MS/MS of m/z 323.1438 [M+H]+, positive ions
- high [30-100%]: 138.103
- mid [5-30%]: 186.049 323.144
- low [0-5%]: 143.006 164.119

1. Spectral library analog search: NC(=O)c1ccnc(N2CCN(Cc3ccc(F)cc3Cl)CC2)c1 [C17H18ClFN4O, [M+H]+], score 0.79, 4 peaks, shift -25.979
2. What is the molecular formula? C16H20ClFN4
3. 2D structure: N(Cc1c(F)cccc1Cl)C(C)c1nnc2n1CCCCC2
4. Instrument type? Bruker timsTOF Pro 2
5. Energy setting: 20 eV
6. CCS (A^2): 168.9
